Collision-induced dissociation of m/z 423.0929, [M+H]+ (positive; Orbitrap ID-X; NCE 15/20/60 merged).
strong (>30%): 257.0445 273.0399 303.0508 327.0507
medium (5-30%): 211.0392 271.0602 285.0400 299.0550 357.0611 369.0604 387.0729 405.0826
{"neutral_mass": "422.0849", "precursor_ion": "C19H19O11+", "fragments": "303.0508 C15H11O7+, 273.0399 C14H9O6+, 257.0445 C14H9O5+", "formula": "C19H18O11", "rdbe": "11", "class": "Benzopyrans / 1-benzopyrans", "np_class": "Shikimates and Phenylpropanoids > Xanthones > Plant xanthones", "groups": "phenol; alcohol; benzene ring", "smiles": "C1(O)C(c2c(O)cc3oc4cc(O)c(O)cc4c(=O)c3c2O)OC(CO)C(O)C1O", "name": "Mangiferin"}
